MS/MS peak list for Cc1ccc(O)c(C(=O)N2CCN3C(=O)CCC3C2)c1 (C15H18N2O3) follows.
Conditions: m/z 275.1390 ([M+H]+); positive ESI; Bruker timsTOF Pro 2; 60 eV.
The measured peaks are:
strong (>30%): 107.049 77.039
medium (5-30%): 141.102 135.044 98.060 97.076 84.069 79.055
weak (<5%): 83.060
CCS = 165.6
